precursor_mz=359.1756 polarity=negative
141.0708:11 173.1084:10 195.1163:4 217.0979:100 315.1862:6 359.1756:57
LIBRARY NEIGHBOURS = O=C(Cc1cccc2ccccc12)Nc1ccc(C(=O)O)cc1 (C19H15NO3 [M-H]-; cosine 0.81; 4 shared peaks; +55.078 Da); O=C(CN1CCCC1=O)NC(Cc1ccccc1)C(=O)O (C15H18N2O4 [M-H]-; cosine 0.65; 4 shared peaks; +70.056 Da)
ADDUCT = [M-H]-
NEUTRAL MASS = 360.1838
CANDIDATE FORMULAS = C23H24N2O2 (-2.5 ppm), C16H29N2O5P (+4.1 ppm), C22H29ClO2 (-7.6 ppm); 55 CHNOPSFCl formulas within 10 ppm
FORMULA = C23H24N2O2
PRECURSOR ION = C23H23N2O2-
SMILES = CC1(Cc2cccc3ccccc23)CCCN1Cc1ncccc1C(=O)O
INSTRUMENT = Bruker timsTOF Pro 2
COLLISION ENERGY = 20 eV
CCS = 200.1
